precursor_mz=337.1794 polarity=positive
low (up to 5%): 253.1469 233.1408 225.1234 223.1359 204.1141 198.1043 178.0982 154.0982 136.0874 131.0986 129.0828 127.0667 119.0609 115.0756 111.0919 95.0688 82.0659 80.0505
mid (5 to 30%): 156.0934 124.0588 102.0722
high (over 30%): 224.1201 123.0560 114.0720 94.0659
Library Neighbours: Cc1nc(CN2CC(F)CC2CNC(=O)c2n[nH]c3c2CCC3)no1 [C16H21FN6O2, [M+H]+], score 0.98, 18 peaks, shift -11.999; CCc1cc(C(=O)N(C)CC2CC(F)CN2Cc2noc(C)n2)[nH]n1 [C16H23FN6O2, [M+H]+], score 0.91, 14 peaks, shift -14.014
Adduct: [M+H]+
Neutral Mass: 336.1710
Candidate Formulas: C20H26F2S (-0.6 ppm), C15H21FN6O2 (+3.3 ppm), C12H22F6N4 (-8.2 ppm); 40 CHNOPSFCl formulas within 10 ppm
Formula: C15H21FN6O2
Smiles: CCc1cc(C(=O)NCC2CC(F)CN2Cc2noc(C)n2)[nH]n1
Instrument: Bruker timsTOF Pro 2
Collision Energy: 40 eV
Ccs: 180.6
